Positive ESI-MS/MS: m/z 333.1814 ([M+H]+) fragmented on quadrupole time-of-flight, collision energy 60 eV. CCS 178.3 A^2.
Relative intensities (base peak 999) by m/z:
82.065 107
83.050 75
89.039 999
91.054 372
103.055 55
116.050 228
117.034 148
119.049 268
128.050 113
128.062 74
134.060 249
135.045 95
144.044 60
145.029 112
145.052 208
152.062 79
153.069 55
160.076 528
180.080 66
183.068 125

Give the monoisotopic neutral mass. 332.1736. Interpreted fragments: 160.076 C10H10NO+; 145.052 C9H7NO+; 134.060 C8H8NO+; 119.049 C8H7O+; 117.034 C8H5O+; 116.050 C8H6N+; 91.054 C7H7+; 89.039 C7H5+. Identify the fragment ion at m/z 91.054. C7H7+. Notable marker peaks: 91.054 = benzyl/tropylium. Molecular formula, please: C18H24N2O4. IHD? 8. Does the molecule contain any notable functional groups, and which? amide, lactam, alcohol, benzene ring. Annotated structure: CCOC1CC(O)(CNC(=O)C2CN(C)C(=O)c3ccccc32)C1. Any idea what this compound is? N-[(3-ethoxy-1-hydroxycyclobutyl)methyl]-2-methyl-1-oxo-1,2,3,4-tetrahydroisoquinoline-4-carboxamide.
